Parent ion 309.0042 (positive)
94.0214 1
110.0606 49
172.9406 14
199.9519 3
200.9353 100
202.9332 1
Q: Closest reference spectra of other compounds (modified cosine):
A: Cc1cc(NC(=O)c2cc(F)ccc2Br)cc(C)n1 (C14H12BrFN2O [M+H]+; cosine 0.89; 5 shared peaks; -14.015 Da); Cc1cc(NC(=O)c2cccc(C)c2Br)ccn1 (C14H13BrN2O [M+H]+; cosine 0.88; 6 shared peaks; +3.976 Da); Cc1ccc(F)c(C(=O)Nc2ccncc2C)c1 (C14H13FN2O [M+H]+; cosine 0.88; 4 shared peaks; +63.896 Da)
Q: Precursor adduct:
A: [M+H]+
Q: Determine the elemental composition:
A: C13H10BrFN2O
Q: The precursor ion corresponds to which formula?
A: C13H11BrFN2O+
Q: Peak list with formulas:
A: 200.9353 C7H3BrFO+, 172.9406 C6H3BrF+
Q: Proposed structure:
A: c1ccc(F)c(C(=O)Nc2ccnc(C)c2)c1Br
Q: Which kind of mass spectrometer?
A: Bruker timsTOF Pro 2
Q: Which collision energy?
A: 40 eV
Q: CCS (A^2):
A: 161.8
